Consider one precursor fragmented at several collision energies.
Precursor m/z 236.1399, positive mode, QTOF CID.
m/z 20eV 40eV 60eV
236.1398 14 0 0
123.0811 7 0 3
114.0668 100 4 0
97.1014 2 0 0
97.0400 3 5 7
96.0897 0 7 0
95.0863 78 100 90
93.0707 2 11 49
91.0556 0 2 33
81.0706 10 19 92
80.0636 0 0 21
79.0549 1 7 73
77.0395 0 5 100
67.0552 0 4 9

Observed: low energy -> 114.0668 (C4H8N3O+) base peak; high energy -> 77.0395 (C6H5+) base peak.
- What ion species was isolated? [M+H-H2O]+
- Based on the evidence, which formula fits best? C12H19N3O3
- Identify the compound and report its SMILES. CC(NC(=O)CC1(O)CCCCC1)c1ncon1
